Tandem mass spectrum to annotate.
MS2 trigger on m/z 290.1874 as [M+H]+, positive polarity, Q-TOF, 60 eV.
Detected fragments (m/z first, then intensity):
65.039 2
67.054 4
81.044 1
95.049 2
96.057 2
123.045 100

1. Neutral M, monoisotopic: 289.1790
2. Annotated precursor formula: C16H24N3O2+
3. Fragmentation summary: 123.045 C7H7O2+, 67.054 C5H7+
4. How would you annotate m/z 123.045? C7H7O2+
5. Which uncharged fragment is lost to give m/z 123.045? C9H17N3
6. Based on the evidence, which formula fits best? C16H23N3O2
7. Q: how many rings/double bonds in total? 7
8. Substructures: amide; furan; pyrazole
9. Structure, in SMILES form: Cc1occ(C)c1C(=O)Nc1cnn(CCC(C)C)c1C
